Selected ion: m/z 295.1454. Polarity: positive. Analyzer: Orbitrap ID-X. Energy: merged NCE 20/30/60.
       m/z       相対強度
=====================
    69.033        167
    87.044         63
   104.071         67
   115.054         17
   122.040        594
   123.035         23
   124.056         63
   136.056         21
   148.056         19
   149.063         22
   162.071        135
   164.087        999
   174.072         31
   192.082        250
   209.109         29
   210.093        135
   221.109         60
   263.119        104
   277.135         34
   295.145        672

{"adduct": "[M+H]+", "formula": "C15H19FN2O3", "smiles": "COC(=O)CCNC(=O)C1CCN(c2ccccc2F)C1"}
